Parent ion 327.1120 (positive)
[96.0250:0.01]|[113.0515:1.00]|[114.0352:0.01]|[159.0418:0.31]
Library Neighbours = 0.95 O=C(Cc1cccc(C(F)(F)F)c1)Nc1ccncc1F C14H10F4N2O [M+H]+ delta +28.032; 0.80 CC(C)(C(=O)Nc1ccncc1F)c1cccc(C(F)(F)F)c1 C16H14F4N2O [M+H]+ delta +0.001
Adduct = [M+H]+
Formula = C16H14F4N2O
Smiles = n1ccc(NC(=O)C(CC)c2cccc(C(F)(F)F)c2)c(F)c1
Instrument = Bruker timsTOF Pro 2
Collision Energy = 40 eV
Ccs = 175.8
